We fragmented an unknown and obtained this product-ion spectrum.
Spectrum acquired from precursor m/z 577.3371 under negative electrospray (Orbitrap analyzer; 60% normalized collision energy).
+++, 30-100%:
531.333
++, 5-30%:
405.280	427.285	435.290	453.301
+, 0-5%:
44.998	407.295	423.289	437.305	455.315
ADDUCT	[M+HCOO]-
FORMULA	C31H48O7
SMILES	COC(=O)C1(C)CCC2(C(=O)O)CCC3(C)C(=CCC4C5(C)CC(O)C(O)C(C)(CO)C5CCC43C)C2C1
NAME	Phytolaccagenin
